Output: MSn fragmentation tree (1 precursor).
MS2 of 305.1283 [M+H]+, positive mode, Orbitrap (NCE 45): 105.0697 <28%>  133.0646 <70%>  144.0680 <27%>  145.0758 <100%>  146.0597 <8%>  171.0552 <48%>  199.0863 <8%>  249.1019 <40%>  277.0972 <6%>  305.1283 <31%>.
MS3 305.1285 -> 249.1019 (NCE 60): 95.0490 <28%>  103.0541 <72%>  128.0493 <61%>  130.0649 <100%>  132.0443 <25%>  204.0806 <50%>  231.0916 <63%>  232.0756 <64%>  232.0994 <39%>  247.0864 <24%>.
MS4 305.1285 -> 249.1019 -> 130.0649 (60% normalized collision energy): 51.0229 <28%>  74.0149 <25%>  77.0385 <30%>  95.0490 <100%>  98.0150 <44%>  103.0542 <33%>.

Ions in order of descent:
C19H17N2O2+ -(C3H4O)-> C16H13N2O+ -(C7H5NO)-> C9H8N+
- Give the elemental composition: C19H16N2O2
- Compound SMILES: O=C(Nc1cnc2ccccc2c1)C1CCOc2ccccc21
